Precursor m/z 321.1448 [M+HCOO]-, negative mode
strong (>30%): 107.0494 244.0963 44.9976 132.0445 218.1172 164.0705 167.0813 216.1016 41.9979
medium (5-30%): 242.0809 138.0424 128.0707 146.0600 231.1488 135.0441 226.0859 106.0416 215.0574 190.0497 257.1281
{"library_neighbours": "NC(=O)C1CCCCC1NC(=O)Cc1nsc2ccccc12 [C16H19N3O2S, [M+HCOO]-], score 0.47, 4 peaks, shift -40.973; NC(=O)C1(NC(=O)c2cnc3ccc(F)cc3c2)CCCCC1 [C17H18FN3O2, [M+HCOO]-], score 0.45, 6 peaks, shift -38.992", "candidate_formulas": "C10H21ClN6O (+0.2 ppm), C8H17FN8O2 (+2.7 ppm), C15H20N2O3 (-2.9 ppm), C15H23ClF2 (+3.5 ppm); 7 CHNOPSFCl formulas within 5 ppm", "formula": "C15H20N2O3", "precursor_ion": "C16H21N2O5-", "fragments": "244.0963 C14H14NO3-, 218.1172 C13H16NO2-, 216.1016 C13H14NO2-, 167.0813 C8H11N2O2-, 164.0705 C9H10NO2-, 132.0445 C8H6NO-, 107.0494 C7H7O-, 41.9979 CNO-", "smiles": "CNC(=O)C1CCCCN1C(=O)c1ccc(C)c(O)c1", "name": "1-(3-hydroxy-4-methylbenzoyl)-N-methylpiperidine-2-carboxamide", "instrument": "Orbitrap ID-X", "collision_energy": "NCE 60%"}
